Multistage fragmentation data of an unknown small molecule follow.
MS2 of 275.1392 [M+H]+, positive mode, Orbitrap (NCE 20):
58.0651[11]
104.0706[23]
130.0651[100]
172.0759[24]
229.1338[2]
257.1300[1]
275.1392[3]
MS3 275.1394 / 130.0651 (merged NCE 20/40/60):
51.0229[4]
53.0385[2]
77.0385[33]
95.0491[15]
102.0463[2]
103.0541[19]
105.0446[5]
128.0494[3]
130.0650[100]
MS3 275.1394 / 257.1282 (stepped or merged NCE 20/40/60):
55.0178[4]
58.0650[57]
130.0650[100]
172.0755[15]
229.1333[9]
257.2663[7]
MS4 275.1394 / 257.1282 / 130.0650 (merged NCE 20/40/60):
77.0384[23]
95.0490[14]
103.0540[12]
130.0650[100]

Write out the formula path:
C15H19N2O3+, minus C6H11NO3 gives C9H8N+
C15H19N2O3+, minus H2O gives C15H17N2O2+, minus C6H9NO2 gives C9H8N+
Formula	C15H18N2O3
Class	Organic acids and derivatives > Carboxylic acids and derivatives > Amino acids, peptides, and analogues
Smiles	CCC(NC(=O)CCc1c[nH]c2ccccc12)C(=O)O
